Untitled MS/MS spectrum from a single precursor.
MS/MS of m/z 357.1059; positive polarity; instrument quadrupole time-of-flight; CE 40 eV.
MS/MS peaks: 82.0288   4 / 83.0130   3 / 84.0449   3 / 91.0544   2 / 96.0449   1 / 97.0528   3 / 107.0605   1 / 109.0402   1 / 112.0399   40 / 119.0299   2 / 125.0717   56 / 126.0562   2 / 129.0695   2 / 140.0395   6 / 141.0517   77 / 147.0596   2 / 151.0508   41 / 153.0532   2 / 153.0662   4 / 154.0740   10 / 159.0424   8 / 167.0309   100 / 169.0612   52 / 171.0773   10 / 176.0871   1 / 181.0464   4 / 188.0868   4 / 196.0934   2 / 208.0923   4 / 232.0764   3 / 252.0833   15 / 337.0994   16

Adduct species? [M+H]+
What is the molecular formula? C16H15F3N2O4
Compound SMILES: Cn1c(COC(=O)Cc2cccc(C(F)(F)F)c2)cc(=O)n(C)c1=O
